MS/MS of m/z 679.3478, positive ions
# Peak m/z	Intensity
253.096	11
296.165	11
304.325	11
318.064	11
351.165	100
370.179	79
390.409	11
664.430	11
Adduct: [2M+Na]+. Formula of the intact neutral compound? C19H24N2O3. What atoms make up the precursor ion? C38H48N4NaO6+. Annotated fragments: 296.165 C19H22NO2+, 253.096 C15H13N2O2+. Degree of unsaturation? 9. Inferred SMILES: CCCC1(CO)CCN(C(=O)Cn2ccc(=O)c3ccccc32)C1. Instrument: Bruker timsTOF Pro 2. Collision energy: 20 eV. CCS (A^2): 255.8.
